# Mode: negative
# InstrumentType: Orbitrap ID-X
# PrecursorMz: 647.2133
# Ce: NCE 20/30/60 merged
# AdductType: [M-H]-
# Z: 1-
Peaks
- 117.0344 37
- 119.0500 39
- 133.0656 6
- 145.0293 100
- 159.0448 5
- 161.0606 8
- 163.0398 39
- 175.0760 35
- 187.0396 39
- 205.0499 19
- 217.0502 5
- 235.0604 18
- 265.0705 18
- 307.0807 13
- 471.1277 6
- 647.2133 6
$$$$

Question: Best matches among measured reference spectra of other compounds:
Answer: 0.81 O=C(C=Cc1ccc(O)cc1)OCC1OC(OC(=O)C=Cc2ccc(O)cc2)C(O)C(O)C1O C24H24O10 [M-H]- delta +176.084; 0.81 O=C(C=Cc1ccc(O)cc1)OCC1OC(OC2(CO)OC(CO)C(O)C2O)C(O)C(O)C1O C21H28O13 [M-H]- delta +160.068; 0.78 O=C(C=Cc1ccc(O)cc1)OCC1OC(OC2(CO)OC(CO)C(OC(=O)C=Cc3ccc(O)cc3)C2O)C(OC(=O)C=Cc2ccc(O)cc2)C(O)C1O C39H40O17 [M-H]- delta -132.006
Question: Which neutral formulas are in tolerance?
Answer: C35H36O12 (-0.2 ppm), C26H45ClO14S (-2.0 ppm), C21H41N6O13PS (+2.4 ppm), C36H36Cl2F2N4O (-4.4 ppm); 500 CHNOPSFCl formulas within 5 ppm
Question: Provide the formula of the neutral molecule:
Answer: C35H36O12
Question: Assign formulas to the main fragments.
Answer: 187.0396 C11H7O3-, 163.0398 C9H7O3-, 145.0293 C9H5O2-, 119.0500 C8H7O-, 117.0344 C8H5O-
Question: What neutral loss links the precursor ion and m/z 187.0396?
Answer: C24H28O9
Question: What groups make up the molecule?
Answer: ester; phenol; alcohol; benzene ring
Question: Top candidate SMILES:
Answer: CC1CC(OC2OC(COC(=O)C=Cc3ccc(O)cc3)C(OC(=O)C=Cc3ccc(O)cc3)C(O)C2O)Cc2cc(O)cc(O)c21
Question: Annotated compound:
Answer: feroxin B
